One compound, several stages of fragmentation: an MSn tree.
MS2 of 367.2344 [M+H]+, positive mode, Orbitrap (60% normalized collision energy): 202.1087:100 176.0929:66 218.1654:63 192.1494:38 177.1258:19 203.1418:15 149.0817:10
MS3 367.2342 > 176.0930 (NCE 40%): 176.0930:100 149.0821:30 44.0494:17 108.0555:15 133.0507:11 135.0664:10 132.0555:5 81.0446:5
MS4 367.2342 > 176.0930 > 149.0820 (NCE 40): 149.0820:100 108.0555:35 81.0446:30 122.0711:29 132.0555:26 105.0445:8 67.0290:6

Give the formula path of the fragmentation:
C19H27N8+ -(C11H17N3)-> C8H10N5+ -(CHN)-> C7H9N4+
formula: C19H26N8
smiles: Cc1nc(N2CCN(c3ncnc4ncn(C)c34)CC2)cc(C(C)(C)C)n1
